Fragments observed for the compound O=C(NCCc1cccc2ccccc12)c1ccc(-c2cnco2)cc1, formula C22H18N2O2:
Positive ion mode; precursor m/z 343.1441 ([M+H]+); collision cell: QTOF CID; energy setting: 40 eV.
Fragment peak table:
strong [30-100%]:
155.086 [C12H11+] / 172.040 [C10H6NO2+]
medium [5-30%]:
89.039 [C7H5+] / 116.050 [C8H6N+] / 144.045 [C9H6NO+] / 153.070 [C12H9+] / 154.077 [C12H10+]
weak [0-5%]:
117.034 [C8H5O+] / 129.071 [C10H9+]
